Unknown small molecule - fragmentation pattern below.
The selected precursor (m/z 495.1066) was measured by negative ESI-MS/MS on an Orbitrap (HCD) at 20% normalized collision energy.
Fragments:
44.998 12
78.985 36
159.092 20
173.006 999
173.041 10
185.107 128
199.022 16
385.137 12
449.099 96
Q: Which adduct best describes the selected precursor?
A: [M+HCOO]-
Q: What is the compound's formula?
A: C21H23FN2O4S2
Q: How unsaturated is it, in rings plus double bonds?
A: 11
Q: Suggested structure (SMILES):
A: Cc1cc(S(=O)(=O)C2CS(=O)(=O)CC2NCCc2c[nH]c3ccccc23)ccc1F
